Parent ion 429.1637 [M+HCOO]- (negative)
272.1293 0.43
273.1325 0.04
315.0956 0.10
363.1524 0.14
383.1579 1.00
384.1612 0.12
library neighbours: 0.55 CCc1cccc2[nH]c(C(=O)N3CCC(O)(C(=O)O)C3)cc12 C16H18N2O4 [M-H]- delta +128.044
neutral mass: 384.1661
formula: C19H23F3N2O3
neutral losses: CH2O2 (formic acid from the adduct) to 383.1579
smiles: FC(F)(F)CN1CC(C(=O)NCc2ccccc2OC2CCCC2)CC1=O
instrument: Bruker timsTOF Pro 2
collision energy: 20 eV
ccs: 198.6
